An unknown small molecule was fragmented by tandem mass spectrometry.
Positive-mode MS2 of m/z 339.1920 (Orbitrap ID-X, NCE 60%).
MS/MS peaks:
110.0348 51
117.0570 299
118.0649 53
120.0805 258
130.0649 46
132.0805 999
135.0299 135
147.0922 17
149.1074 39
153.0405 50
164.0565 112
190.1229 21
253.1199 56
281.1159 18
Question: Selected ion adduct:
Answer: [M+H]+
Question: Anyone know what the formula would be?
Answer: C18H22N6O
Question: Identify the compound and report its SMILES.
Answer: CC(C)(C)n1ncc2c(=O)[nH]c(N3CCC(c4ccccn4)C3)nc21
